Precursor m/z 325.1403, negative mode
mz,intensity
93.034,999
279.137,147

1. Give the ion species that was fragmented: [M+HCOO]-
2. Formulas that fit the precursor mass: C14H20N2O4 (-0.7 ppm), C11H21FN2O5 (-4.8 ppm), C7H17F5N6 (-5.0 ppm); 19 CHNOPSFCl formulas within 10 ppm
3. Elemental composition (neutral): C14H20N2O4
4. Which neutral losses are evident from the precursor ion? CH2O2 (formic acid from the adduct) to 279.137
5. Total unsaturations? 6
6. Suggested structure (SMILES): O=C(NCCOc1ccccc1)N1CCOC(CO)C1
7. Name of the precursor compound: 2-(hydroxymethyl)-N-(2-phenoxyethyl)morpholine-4-carboxamide
8. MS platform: Bruker timsTOF Pro 2
9. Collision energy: 20/40/60 eV combined
10. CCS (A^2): 177.8
